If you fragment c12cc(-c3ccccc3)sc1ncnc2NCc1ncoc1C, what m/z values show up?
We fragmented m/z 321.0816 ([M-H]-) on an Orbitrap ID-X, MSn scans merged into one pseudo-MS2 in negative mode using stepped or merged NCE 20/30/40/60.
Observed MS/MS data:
57.9756 / 5
140.0506 / 3
165.0458 / 9
167.0615 / 7
172.0227 / 6
198.0257 / 2
226.0442 / 100
321.0812 / 6
